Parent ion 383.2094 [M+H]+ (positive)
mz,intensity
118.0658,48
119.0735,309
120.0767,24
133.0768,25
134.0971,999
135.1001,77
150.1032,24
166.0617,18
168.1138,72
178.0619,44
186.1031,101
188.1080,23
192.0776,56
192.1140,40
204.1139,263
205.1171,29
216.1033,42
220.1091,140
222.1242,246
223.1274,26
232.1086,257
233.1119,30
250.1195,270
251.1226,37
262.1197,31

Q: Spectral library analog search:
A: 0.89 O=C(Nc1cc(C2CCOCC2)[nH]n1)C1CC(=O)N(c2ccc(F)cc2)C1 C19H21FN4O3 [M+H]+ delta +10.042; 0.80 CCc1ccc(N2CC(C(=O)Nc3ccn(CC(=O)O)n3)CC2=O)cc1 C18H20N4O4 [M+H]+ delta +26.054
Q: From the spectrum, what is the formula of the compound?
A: C21H26N4O3
Q: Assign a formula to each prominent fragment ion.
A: 250.1195 C12H16N3O3+, 232.1086 C12H14N3O2+, 204.1139 C11H14N3O+, 134.0971 C9H12N+, 119.0735 C8H9N+
Q: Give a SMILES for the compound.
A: CCc1ccccc1N1CC(C(=O)Nc2cc(C3CCOCC3)[nH]n2)CC1=O
Q: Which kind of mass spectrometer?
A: Bruker timsTOF Pro 2
Q: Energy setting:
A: 40 eV
